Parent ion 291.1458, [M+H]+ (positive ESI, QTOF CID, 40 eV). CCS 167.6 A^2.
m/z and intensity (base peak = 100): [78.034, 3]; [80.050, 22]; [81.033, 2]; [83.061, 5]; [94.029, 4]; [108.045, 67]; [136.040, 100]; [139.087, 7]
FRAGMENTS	139.087 C7H11N2O+, 136.040 C7H6NO2+, 108.045 C6H6NO+, 94.029 C5H4NO+, 83.061 C4H7N2+, 80.050 C5H6N+
FORMULA	C14H18N4O3
RDBE	8
GROUPS	amide
SMILES	CCc1nc(C(C)(C)NC(=O)c2ncoc2C2CC2)no1
